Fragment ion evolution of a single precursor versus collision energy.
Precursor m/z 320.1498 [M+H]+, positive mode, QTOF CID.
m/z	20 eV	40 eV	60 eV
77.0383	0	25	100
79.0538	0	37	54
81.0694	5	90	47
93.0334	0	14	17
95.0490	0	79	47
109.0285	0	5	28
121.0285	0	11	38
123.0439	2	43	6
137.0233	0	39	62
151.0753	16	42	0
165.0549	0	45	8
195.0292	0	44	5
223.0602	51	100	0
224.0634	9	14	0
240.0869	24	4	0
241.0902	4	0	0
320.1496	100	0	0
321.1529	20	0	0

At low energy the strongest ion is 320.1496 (C17H22NO5+), but at high energy 77.0383 (C6H5+) outgrows it.
{"fragments": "240.0869 C11H14NO5+, 223.0602 C11H11O5+, 195.0292 C9H7O5+, 165.0549 C9H9O3+, 151.0753 C9H11O2+, 137.0233 C7H5O3+, 123.0439 C7H7O2+, 121.0285 C7H5O2+", "formula": "C17H21NO5", "smiles": "C1C=CCCC1NC(=O)c1ccc(OCC(=O)O)c(OCC)c1"}
